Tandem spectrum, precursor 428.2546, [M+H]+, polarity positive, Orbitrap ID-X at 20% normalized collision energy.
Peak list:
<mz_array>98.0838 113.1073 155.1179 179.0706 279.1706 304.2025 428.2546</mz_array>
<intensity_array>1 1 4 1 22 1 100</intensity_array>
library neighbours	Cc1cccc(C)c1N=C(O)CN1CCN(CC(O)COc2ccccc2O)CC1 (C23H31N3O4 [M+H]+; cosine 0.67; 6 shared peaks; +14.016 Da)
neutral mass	427.2471
formula	C24H33N3O4
class	Anisoles
groups	amide, alcohol, methoxy, tertiary amine, benzene ring, piperazine
name	ranolazine
smiles	COc1ccccc1OCC(O)CN1CCN(CC(=O)Nc2c(C)cccc2C)CC1
